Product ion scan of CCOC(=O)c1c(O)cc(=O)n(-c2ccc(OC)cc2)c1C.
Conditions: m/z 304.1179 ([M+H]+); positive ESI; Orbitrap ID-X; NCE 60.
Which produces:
148.0755 | 100; 216.0655 | 38; 190.0860 | 36; 147.0676 | 33; 175.0627 | 30;
276.0865 | 14; 258.0759 | 12; 234.0760 | 10
